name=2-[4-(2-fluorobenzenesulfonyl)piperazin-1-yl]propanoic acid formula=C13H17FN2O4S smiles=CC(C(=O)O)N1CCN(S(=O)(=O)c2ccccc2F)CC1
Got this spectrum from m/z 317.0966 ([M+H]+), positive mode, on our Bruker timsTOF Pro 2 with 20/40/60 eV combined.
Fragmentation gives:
317.097: 82 | 271.092: 100 | 113.108: 37 | 112.100: 2 | 111.093: 3 | 99.092: 3 | 97.077: 5 | 84.082: 5 | 84.069: 3 | 72.082: 4
